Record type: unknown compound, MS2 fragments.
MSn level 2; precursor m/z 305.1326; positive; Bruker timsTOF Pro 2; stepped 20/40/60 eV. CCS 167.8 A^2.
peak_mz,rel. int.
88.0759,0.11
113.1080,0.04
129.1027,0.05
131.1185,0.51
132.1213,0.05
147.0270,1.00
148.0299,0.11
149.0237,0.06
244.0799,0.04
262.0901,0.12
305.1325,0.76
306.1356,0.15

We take [M+H]+, so the intact neutral weighs 305.1326 - 1.0073 = 304.1253 Da.
42 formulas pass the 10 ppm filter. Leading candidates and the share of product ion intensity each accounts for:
C7H22FN6O2PS +2.2 ppm, 91%
C10H19F3N2O5 +2.4 ppm, 84%
C16H20N2O2S +2.5 ppm, 89%
C9H20F3N4O2P -7.5 ppm, 79%
C9H17FN8OS +7.6 ppm, 91%
Parsimony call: C16H20N2O2S (+2.5 ppm, RDBE 8) beats C9H17FN8OS, which covers the fragments equally but needs more heteroatom kinds.
Fragment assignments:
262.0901 C14H16NO2S+, loss of C2H5N
244.0799 C14H14NOS+, loss of C2H7NO
147.0270 C9H7S+, loss of C7H14N2O2
131.1185 C6H15N2O+, loss of C10H6OS
129.1027 C6H13N2O+, loss of C10H8OS
113.1080 C6H13N2+, loss of C10H8O2S
88.0759 C4H10NO+, loss of C12H11NOS
Hence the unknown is O=C(Cc1csc2ccccc12)N1CCN(CCO)CC1, corresponding to C16H20N2O2S.
